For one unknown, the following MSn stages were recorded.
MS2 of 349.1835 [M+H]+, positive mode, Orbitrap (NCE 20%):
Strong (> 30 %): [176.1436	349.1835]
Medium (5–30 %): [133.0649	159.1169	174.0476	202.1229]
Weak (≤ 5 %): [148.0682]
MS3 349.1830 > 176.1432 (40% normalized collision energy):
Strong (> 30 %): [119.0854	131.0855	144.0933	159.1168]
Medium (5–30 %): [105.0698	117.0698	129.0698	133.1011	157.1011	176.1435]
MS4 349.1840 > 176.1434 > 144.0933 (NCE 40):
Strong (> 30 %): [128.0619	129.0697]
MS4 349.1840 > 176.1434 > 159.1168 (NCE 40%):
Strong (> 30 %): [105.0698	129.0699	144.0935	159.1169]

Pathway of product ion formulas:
C18H23F2N4O+ -(C6H5F2N3O)-> C12H18N+ -(CH6N)-> C11H12+
C18H23F2N4O+ -(C6H5F2N3O)-> C12H18N+ -(H3N)-> C12H15+
Formula	C18H22F2N4O
Smiles	Cc1cc(C)cc(C2CCN(C(=O)Nc3cnn(CC(F)F)c3)C2)c1
